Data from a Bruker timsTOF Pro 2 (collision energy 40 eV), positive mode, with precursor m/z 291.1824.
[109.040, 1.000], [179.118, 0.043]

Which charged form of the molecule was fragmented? [M+H]+
What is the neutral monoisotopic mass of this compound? 290.1743
Formulas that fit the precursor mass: C8H22N10S (+0.6 ppm), C15H22N4O2 (+2.9 ppm), C15H30OS2 (+4.5 ppm), C10H23ClN8 (+5.9 ppm), C14H26O6 (+7.5 ppm); 12 CHNOPSFCl formulas within 10 ppm
Which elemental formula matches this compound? C15H22N4O2
Annotated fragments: 179.118 C10H15N2O+, 109.040 C5H5N2O+
SMILES: CCC(CC)n1nc(C(=O)N(C)Cc2ccon2)cc1C
